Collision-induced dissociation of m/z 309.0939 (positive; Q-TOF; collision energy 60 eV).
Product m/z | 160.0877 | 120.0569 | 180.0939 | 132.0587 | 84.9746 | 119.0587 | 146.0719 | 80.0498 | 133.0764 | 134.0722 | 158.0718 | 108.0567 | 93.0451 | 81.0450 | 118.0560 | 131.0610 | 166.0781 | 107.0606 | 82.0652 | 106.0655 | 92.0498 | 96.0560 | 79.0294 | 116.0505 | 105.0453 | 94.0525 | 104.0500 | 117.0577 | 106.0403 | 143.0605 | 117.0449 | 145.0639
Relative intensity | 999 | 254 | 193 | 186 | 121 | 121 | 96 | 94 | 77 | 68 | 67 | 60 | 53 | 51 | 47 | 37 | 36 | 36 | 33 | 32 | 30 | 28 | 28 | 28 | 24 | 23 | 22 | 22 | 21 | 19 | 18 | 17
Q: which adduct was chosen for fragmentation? [M+H]+. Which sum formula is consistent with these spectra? C12H13FN6OS. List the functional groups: amide; aniline nitrogen; pyrrolidine. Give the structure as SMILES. O=C(NCC1CC(F)CN1c1cccnn1)c1cnns1. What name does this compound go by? N-{[(2S,4S)-4-fluoro-1-(pyridazin-3-yl)pyrrolidin-2-yl]methyl}-1,2,3-thiadiazole-5-carboxamide.
